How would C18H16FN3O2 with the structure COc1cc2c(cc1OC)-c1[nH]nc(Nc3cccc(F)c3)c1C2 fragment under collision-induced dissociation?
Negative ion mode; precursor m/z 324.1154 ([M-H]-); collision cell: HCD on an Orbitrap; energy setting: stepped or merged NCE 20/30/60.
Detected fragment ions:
Large [> 30 %]: 294.0665 [C16H9FN3O2-] / 309.0898 [C17H12FN3O2-] / 324.1133 [C18H15FN3O2-] | Medium [5–30 %]: 210.0709 / 237.0578 / 238.0657 / 265.0527 / 266.0715
